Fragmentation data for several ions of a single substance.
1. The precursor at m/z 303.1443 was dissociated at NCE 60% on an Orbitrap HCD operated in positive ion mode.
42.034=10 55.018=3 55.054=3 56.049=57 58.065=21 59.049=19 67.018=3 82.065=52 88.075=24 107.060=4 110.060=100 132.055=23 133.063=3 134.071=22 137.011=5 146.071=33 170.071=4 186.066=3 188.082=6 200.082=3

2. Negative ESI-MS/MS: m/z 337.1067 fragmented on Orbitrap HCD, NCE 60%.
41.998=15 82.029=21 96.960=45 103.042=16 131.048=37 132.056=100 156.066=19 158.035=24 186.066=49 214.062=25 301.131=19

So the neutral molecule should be 302.1370 from 303.1443 as [M+H]+, 302.1373 from 337.1067 as [M+Cl]-.
- What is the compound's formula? C15H18N4O3
- Assign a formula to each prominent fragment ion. from the [M+Cl]- precursor, 214.062 C11H8N3O2-, 186.066 C10H8N3O-, 158.035 C8H4N3O-, 132.056 C7H6N3-, 131.048 C7H5N3-
- Assigned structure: COCCN1CC(C(=O)Nc2ccc3[nH]ncc3c2)CC1=O
